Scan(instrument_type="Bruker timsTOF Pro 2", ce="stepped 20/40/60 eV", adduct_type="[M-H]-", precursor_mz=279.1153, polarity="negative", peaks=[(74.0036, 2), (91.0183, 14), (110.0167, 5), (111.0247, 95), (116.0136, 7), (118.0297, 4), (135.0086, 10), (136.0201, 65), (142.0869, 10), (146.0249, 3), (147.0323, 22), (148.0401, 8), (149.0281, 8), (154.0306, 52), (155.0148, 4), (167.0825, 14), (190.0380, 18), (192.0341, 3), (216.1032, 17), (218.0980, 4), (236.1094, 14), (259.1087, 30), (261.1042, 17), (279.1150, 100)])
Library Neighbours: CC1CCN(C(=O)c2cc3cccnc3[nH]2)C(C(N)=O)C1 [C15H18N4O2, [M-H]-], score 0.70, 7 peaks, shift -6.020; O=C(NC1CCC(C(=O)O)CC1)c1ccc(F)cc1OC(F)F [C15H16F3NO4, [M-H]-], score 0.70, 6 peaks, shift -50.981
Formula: C14H17FN2O3
Fragments: 261.1042 C14H14FN2O2-, 259.1087 C14H15N2O3-, 216.1032 C13H14NO2-, 190.0380 C9H6N2O3-, 154.0306 C7H5FNO2-, 147.0323 C8H5NO2-, 136.0201 C7H3FNO-, 111.0247 C6H4FO-
Neutral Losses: H2O (water) to 261.1042; FH (hydrogen fluoride) to 259.1087
Smiles: NC(=O)CN(C(=O)c1c(O)cccc1F)C1CCCC1
Name: 2-[N-cyclopentyl-1-(2-fluoro-6-hydroxyphenyl)formamido]acetamide
